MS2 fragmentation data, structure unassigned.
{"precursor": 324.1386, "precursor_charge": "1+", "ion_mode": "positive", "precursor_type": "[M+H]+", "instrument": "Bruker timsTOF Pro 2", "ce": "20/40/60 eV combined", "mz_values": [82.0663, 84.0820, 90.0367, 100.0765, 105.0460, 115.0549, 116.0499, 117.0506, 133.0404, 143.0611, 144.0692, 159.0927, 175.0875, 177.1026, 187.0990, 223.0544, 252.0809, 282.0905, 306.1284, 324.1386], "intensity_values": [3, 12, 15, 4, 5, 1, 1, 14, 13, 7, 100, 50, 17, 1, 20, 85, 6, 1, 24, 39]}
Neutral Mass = 323.1304
Precursor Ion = C15H22N3O3S+
Fragments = 223.0544 C10H11N2O2S+, 159.0927 C10H11N2+, 144.0692 C9H8N2+
Diagnostic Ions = 84.0820 = tetrahydropyridinium (piperidine type)
Formula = C15H21N3O3S
Rdbe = 7
Groups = alcohol; sulfonamide; benzene ring; piperidine; pyrazole
Smiles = c1c(S(=O)(=O)N2CCC(O)CC2)ccc2c1cnn2C(C)C
